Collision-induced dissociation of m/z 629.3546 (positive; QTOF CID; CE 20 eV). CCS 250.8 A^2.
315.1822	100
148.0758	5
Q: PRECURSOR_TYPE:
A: [2M+H]+
Q: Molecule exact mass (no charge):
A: 314.1743
Q: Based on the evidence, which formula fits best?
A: C17H22N4O2
Q: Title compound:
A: N-(4-{[(5-cyclohexyl-1,3,4-oxadiazol-2-yl)amino]methyl}phenyl)acetamide
Q: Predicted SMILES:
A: CC(=O)Nc1ccc(CNc2nnc(C3CCCCC3)o2)cc1
